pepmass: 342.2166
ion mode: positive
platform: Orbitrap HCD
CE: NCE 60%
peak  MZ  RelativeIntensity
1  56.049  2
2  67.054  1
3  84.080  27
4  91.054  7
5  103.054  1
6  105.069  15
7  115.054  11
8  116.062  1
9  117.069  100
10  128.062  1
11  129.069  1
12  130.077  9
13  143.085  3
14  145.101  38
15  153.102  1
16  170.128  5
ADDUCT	[M+H]+
FORMULA	C20H27N3O2
FRAGMENTS	170.128 C8H16N3O+, 145.101 C11H13+, 130.077 C10H10+, 117.069 C9H9+, 115.054 C9H7+, 105.069 C8H9+, 91.054 C7H7+, 84.080 C5H10N+
SMILES	Cc1ccccc1C1(C(=O)N2CCCC(N3CCNC3=O)C2)CCC1
